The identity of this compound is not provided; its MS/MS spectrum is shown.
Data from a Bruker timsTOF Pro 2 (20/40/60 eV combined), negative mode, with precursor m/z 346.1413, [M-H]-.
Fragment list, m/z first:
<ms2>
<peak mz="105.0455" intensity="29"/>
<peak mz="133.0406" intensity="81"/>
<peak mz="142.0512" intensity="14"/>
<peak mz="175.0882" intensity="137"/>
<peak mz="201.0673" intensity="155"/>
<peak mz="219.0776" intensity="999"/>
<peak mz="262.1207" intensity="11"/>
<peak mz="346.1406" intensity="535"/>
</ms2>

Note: [M-H]- assumed; M = 346.1413 + 1.0073 = 347.1486 Da.
Accurate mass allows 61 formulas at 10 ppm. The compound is C17H21N3O5 (+1.3 ppm, 9 rings plus double bonds).
Fragment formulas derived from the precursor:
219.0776 C11H11N2O3-, loss of C6H9NO2
201.0673 C11H9N2O2-, loss of C6H11NO3
175.0882 C10H11N2O-, loss of C7H9NO4
133.0406 C7H5N2O-, loss of C10H15NO4
Taken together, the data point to O=C(O)CC1CN(C(=O)C2CC(=O)N(Cc3ccccn3)C2)CCO1 (C17H21N3O5).
Why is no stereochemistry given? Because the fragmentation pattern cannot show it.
